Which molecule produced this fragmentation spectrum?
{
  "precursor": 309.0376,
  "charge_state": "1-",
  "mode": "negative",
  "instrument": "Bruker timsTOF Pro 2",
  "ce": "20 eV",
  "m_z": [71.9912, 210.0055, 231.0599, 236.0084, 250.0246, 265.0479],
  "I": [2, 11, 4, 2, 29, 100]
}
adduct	[M-H]-
formula	C13H14N2O3S2
smiles	Cc1cc(C(=O)NCc2nc(C(=O)O)c(C)s2)sc1C
